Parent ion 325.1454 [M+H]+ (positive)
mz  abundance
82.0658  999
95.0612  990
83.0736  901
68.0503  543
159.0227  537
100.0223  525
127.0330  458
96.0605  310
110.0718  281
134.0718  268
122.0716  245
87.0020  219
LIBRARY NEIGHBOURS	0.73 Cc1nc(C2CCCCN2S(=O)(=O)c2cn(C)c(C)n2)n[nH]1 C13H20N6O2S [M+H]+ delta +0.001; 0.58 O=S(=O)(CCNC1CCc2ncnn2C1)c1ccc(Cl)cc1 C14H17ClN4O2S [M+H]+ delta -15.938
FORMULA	C13H20N6O2S
FRAGMENTS	95.0612 C5H7N2+; 83.0736 C5H9N+; 82.0658 C5H8N+
SMILES	CCn1cnc(S(=O)(=O)N2CCCCC2c2n[nH]c(C)n2)c1
INSTRUMENT	Bruker timsTOF Pro 2
COLLISION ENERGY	60 eV
